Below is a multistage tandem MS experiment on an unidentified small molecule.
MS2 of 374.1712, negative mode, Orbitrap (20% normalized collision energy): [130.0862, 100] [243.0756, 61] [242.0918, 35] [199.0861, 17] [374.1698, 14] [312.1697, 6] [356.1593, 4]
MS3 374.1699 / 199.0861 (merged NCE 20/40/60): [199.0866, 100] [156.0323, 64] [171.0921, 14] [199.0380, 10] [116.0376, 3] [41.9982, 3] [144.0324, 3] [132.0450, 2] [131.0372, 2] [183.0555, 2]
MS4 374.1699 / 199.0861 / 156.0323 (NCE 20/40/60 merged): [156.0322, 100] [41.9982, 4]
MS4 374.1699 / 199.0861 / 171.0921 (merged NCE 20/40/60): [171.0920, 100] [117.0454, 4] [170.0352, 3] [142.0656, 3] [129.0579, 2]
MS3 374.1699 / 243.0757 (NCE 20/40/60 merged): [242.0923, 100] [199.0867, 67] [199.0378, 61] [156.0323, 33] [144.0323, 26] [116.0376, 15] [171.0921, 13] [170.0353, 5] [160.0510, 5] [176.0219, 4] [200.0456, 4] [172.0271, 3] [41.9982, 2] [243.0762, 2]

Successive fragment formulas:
C19H24N3O5-, minus C6H13NO2 gives C13H11N2O3-
So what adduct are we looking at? [M-H]-
Formula: C19H25N3O5
Structure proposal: c12ccccc1c(=O)n(C(C(=O)NC(C(=O)O)C(C)CC)C(C)C)c(=O)[nH]2
Q: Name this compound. EiM07-17671
